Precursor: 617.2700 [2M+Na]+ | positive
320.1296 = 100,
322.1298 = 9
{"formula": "C15H23NO3S", "fragments": "320.1296 C15H23NNaO3S+", "instrument": "Bruker timsTOF Pro 2", "collision_energy": "40 eV", "ccs": "259.8"}
